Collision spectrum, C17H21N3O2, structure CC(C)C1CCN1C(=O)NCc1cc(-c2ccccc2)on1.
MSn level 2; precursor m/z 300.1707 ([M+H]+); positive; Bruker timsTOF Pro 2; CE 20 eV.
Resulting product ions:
strong (>30%): 175.087 [C10H11N2O+]
medium (5-30%): 126.092 [C7H12NO+] 201.066 [C11H9N2O2+] 83.086 [C6H11+]
weak (<5%): 84.082 [C5H10N+] 158.061 [C10H8NO+] 300.171 [C17H22N3O2+]
CCS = 176.1
